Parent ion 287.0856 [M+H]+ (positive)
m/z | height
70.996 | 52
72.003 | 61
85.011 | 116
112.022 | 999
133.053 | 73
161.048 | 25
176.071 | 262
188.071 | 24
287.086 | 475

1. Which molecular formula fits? C15H14N2O2S
2. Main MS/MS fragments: 176.071 C10H10NO2+, 133.053 C8H7NO+, 112.022 C5H6NS+
3. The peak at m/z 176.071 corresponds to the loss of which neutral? C5H5NS
4. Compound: 7-methoxy-4-[(5-methyl-1,3-thiazol-2-yl)methoxy]quinoline
5. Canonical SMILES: COc1ccc2c(OCc3ncc(C)s3)ccnc2c1
6. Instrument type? Bruker timsTOF Pro 2
7. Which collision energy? stepped 20/40/60 eV
8. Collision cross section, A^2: 162.8
